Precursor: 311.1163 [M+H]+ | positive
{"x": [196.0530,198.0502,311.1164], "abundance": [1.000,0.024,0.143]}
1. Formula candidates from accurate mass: C8H18F4N4O2S (+1.2 ppm), C15H19ClN2O3 (+1.9 ppm), C13H18ClF3N2O (+9.8 ppm); 46 CHNOPSFCl formulas within 10 ppm
2. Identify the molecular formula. C15H19ClN2O3
3. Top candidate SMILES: CC1CN(CC(=O)N2CCOCC2)c2cccc(Cl)c2O1
4. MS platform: Bruker timsTOF Pro 2
5. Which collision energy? 20 eV
6. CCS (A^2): 173.9
